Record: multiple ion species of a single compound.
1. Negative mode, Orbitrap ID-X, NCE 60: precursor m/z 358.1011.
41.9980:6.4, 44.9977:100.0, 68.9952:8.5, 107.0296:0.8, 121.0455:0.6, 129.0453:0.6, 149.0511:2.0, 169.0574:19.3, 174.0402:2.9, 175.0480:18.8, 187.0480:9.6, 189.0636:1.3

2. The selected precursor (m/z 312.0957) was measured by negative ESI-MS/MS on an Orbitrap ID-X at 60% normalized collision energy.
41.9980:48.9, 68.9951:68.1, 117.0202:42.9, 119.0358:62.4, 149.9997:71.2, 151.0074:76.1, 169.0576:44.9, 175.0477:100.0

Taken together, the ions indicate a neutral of 313.1029 from 358.1011 as [M+HCOO]-; 313.1030 from 312.0957 as [M-H]-.
{"formula": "C14H14F3N3O2", "fragments": "from the [M-H]- precursor, 175.0477 C7H6F3N2-, 169.0576 C8H7F2N2-, 68.9951 CF3-, 41.9980 CNO-", "smiles": "O=C(Cn1nc(C(F)(F)F)cc1C1CC1)NCc1ccco1", "name": "2-[5-cyclopropyl-3-(trifluoromethyl)-1H-pyrazol-1-yl]-N-(2-furylmethyl)acetamide"}
